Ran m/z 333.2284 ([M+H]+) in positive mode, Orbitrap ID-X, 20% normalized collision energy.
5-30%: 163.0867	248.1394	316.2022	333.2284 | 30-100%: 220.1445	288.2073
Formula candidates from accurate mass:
C18H28N4O2 (-0.3 ppm), C11H28N10S (-2.4 ppm), C13H28F4N4O (+3.6 ppm), C11H25FN10O (+4.3 ppm); 8 CHNOPSFCl formulas within 5 ppm
Which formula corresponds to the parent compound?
C18H28N4O2
Identify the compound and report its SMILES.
CC1(C)CCC(NC(=O)c2ccnn2C2CCCC2)(C(N)=O)CC1
